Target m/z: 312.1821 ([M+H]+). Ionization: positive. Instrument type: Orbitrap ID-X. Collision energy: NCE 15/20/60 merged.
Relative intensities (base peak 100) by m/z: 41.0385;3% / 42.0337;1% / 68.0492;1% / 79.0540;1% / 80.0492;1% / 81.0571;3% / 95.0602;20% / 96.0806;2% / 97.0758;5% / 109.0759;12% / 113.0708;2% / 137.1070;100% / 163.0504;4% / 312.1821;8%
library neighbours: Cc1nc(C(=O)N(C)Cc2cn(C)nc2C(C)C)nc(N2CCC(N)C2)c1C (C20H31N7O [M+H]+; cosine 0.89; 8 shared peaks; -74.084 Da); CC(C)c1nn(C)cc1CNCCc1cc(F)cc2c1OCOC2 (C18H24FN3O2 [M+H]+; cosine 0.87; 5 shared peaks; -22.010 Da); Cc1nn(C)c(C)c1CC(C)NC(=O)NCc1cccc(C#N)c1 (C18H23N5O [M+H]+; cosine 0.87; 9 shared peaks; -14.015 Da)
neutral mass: 311.1746
candidate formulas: C17H21N5O (+0.7 ppm), C14H30FNOS2 (-1.5 ppm), C16H25NO5 (+5.0 ppm); 10 CHNOPSFCl formulas within 5 ppm
formula: C17H21N5O
precursor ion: C17H22N5O+
fragments: 137.1070 C8H13N2+; 109.0759 C6H9N2+; 95.0602 C5H7N2+
smiles: c1cccn2cc(C(=O)N(C)Cc3cc(C)nn3CCC)nc12
